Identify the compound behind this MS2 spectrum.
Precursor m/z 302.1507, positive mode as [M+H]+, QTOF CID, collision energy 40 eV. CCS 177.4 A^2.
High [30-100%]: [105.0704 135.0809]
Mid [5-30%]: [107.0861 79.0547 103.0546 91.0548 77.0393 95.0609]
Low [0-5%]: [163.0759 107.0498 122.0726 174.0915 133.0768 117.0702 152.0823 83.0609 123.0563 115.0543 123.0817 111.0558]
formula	C16H19N3O3
smiles	Cc1ccc(OCC(=O)NCc2nc(C3CC3)no2)cc1C
